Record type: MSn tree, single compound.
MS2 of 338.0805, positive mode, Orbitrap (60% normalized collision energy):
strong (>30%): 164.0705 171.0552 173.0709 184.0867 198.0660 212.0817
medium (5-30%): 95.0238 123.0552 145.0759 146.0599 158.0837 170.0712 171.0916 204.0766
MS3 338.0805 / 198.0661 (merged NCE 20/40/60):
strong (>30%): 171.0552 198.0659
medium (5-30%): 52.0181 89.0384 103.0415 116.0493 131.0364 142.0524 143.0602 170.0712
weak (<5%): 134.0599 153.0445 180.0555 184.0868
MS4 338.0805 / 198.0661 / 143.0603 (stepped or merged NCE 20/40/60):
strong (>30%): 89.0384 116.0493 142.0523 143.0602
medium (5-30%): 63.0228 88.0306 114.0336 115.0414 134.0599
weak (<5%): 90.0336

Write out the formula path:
C14H16N3O5S+, minus C3H8O4S gives C11H8N3O+, minus C2HNO gives C9H7N2+
ADDUCT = [M+H]+
FORMULA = C14H15N3O5S
SMILES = CC(C(=O)Nc1cccc(-n2ccc(C(=O)O)n2)c1)S(C)(=O)=O
